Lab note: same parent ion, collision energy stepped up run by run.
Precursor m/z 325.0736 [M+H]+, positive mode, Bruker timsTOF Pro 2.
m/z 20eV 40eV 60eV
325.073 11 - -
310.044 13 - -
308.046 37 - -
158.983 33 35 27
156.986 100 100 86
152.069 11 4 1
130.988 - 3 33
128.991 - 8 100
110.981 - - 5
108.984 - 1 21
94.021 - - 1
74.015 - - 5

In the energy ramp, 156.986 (C7H3ClFO+) starts as the base peak and 128.991 (C6H3ClF+) ends as it.
1. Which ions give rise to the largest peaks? 308.046 C13H11ClF4NO+; 156.986 C7H3ClFO+; 152.069 C6H9F3N+; 128.991 C6H3ClF+; 108.984 C6H2Cl+
2. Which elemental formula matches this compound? C13H13ClF4N2O
3. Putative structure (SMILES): NC1CCC(C(F)(F)F)N(C(=O)c2ccc(Cl)cc2F)C1
